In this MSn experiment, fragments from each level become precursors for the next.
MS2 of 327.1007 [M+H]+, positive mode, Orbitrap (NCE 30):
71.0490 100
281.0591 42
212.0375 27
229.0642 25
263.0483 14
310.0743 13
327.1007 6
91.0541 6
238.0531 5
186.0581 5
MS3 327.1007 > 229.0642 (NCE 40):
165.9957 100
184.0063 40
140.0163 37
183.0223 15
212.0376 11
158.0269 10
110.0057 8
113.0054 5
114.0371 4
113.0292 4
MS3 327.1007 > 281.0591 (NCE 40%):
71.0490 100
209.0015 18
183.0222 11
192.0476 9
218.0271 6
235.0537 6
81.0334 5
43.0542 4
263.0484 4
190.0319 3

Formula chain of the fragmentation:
C14H19N2O5S+ -(C5H6O2)-> C9H13N2O3S+
C14H19N2O5S+ -(C2H6O)-> C12H13N2O4S+
Formula: C14H18N2O5S
Smiles: CCOC(=O)c1sc(NC(=O)C2CCCO2)c(C(N)=O)c1C
